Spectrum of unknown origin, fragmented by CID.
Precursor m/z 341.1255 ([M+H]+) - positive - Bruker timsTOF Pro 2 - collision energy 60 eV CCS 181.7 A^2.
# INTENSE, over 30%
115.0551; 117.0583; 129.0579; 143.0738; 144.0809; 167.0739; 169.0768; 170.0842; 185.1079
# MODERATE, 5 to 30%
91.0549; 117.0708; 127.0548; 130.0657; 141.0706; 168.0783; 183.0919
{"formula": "C17H16N4O4", "smiles": "Cc1cc(C)n(-c2ccccc2CNC(=O)c2ccc([N+](=O)[O-])o2)n1"}
